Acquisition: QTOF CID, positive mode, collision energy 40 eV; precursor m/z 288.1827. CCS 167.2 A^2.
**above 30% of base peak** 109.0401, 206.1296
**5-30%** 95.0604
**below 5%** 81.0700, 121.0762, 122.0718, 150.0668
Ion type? [M+H]+. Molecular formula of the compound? C15H21N5O. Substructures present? amide; piperidine; pyrazole. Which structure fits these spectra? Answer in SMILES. Cc1cnn(CC2CCCCN2C(=O)c2ccnn2C)c1.
